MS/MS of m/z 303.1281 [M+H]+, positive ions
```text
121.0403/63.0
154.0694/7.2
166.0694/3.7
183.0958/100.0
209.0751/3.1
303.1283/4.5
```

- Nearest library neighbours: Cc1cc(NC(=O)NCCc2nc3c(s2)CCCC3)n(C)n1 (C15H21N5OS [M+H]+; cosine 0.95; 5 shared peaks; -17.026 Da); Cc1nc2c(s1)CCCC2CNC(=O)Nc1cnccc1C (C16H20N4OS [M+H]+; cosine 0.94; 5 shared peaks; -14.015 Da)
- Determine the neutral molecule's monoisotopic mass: 302.1201
- Which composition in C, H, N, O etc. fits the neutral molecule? C15H18N4OS
- Composition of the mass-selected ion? C15H19N4OS+
- Major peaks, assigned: 209.0751 C10H13N2OS+, 183.0958 C9H15N2S+, 166.0694 C9H12NS+, 154.0694 C8H12NS+, 121.0403 C6H5N2O+
- Which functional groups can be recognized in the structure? urea, pyridine, thiazole
- What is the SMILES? O=C(NCCc1nc2c(s1)CCCC2)Nc1cccnc1
- Which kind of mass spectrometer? Bruker timsTOF Pro 2
- Collision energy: 20 eV
- CCS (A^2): 174.3
